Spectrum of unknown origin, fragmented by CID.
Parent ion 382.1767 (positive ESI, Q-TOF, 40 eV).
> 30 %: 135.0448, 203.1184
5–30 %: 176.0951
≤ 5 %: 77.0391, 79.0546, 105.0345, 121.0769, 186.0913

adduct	[M+H]+
formula	C21H23N3O4
smiles	c1(N2CCCC2=O)ccc(NC(C)C(=O)NCc2ccc3c(c2)OCO3)cc1
name	N-[(1,3-dioxaindan-5-yl)methyl]-2-{[4-(2-oxopyrrolidin-1-yl)phenyl]amino}propanamide
